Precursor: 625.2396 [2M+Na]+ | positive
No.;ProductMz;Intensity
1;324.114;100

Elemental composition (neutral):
C16H19N3OS
Best-matching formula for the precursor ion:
C32H38N6NaO2S2+
What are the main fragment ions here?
324.114 C16H19N3NaOS+
Instrument:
Bruker timsTOF Pro 2
Collision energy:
40 eV
Collision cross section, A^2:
243.0
